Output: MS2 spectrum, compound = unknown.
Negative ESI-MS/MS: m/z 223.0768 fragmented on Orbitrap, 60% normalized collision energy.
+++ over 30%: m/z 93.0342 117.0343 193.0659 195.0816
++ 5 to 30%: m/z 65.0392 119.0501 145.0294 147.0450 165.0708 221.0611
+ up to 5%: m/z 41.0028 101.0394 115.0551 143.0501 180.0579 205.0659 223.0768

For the [M-H]- case the neutral comes to 223.0768 + 1.0073 = 224.0841 Da.
Of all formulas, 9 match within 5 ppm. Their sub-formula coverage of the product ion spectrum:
C7H14ClFN4O +0.3 ppm, 79%
C6H14FN4O2P +1.1 ppm, 100%
C15H12O2 +1.5 ppm, 100%
C5H10F2N6O2 +3.3 ppm, 97%
Tie-break: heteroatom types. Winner C15H12O2 (+1.5 ppm, RDBE 10); runner-up C6H14FN4O2P needs more element kinds.
Formulas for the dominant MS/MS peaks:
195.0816 C14H11O-, loss of carbon monoxide (CO)
147.0450 C9H7O2-, loss of C6H4
145.0294 C9H5O2-, loss of benzene (C6H6)
119.0501 C8H7O-, loss of a benzoyl unit (C7H4O)
117.0343 C8H5O-, loss of C7H6O
93.0342 C6H5O-, loss of C9H6O
65.0392 C5H5-, loss of C10H6O2
Substructures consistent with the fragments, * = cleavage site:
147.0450 *C(=O)C=Cc1ccccc1O
145.0294 *C(=O)C=Cc1ccccc1O
119.0501 *C=Cc1ccccc1O
117.0343 *C=Cc1ccccc1O
The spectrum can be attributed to 2-Hydroxychalcone, C15H12O2, O=C(C=Cc1ccccc1O)c1ccccc1.
